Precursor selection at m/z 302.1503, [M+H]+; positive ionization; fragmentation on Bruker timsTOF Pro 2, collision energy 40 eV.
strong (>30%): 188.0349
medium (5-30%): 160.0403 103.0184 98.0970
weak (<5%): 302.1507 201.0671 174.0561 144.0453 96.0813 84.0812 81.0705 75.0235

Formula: C16H19N3O3
Unsaturation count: 9
Contained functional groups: amide; imide; secondary amine; benzene ring; piperidine
Structure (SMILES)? CN1C(=O)c2ccc(C(=O)NCC3CCCNC3)cc2C1=O
